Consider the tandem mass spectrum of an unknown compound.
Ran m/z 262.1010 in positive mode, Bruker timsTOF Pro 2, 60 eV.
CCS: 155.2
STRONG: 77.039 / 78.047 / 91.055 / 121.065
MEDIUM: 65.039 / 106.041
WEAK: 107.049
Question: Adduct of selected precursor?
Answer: [M+H]+
Question: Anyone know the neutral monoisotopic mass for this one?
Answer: 261.0936
Question: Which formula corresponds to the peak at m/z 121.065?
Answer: C8H9O+
Question: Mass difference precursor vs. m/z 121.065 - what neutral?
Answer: C5H7N3S
Question: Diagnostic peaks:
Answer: 121.065 = methoxybenzyl, 107.049 = hydroxybenzyl, 91.055 = benzyl/tropylium, 77.039 = phenyl
Question: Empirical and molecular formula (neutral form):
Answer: C13H15N3OS
Question: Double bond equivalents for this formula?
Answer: 8
Question: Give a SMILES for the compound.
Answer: COc1ccc(CSc2nnc(C3CC3)[nH]2)cc1
